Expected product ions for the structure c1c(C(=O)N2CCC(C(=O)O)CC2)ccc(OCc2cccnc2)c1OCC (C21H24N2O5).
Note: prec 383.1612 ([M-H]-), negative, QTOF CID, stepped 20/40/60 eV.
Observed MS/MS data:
dominant [> 30 %]: m/z 383.1616 [C21H23N2O5-] / 246.1138 [C14H16NO3-] / 217.0751 / 247.1205 / 218.0826 [C12H12NO3-]
intermediate [5–30 %]: m/z 136.0528 [C8H8O2-] / 164.0480 [C9H8O3-] / 121.0297 [C7H5O2-] / 108.0225 / 192.0663 [C10H10NO3-] / 163.0273 / 176.0361 [C9H6NO3-] / 177.0425 [C9H7NO3-]
minor [≤ 5 %]: m/z 174.0930 [C11H12NO-] / 162.0208 / 107.0138 / 150.0688 [C9H10O2-] / 206.0813 [C11H12NO3-]
CCS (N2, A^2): 191.0
